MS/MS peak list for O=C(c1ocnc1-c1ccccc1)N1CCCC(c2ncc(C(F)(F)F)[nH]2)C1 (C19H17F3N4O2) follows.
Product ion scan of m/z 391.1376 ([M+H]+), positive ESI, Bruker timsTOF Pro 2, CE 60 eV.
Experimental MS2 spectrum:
{89.0391, 100} {116.0498, 78}[C8H6N+] {117.0332, 29} {144.0447, 20}[C9H6NO+] {149.0331, 34}[C5H4F3N2+] {155.0422, 6} {163.0669, 9}[C9H8FN2+] {168.0498, 24}[C8H6F2N2+] {172.0398, 13}[C10H6NO2+] {175.0484, 7}[C7H6F3N2+] {181.0576, 9}[C9H7F2N2+] {183.0732, 24}[C9H9F2N2+] {187.0484, 7}[C8H6F3N2+] {189.0639, 7}[C8H8F3N2+] {201.0637, 5}[C9H8F3N2+] {203.0795, 17}[C9H10F3N2+]
